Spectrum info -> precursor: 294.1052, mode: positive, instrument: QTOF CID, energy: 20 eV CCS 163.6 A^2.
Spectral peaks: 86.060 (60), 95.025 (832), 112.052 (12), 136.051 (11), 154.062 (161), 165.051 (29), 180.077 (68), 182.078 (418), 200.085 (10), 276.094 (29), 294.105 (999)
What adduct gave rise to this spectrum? [M+H]+. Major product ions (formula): 182.078 C10H10F2N+; 180.077 C8H10N3O2+; 154.062 C6H8N3O2+; 86.060 C4H8NO+. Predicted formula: C14H13F2N3O2. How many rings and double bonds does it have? 9. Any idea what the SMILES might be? c1c(C2CC(O)CN2C(=O)c2cn[nH]c2)ccc(F)c1F.
